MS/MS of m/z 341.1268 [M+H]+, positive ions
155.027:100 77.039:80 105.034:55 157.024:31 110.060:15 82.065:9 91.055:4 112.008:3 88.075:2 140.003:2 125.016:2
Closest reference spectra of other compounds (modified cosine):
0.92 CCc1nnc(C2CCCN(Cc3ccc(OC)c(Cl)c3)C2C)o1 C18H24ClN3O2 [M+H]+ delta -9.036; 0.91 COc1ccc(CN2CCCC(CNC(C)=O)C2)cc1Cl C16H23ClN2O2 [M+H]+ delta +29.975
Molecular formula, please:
C16H21ClN2O4
Mass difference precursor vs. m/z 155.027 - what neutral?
C8H14N2O3
Which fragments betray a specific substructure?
91.055 = benzyl/tropylium, 77.039 = phenyl
Annotated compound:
N-[(3-chloro-4-methoxyphenyl)methyl]-1-(2-methoxyethyl)-5-oxopyrrolidine-3-carboxamide
Output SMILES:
COCCN1CC(C(=O)NCc2ccc(OC)c(Cl)c2)CC1=O
Instrument:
Bruker timsTOF Pro 2
Which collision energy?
60 eV
Collision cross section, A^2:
178.4
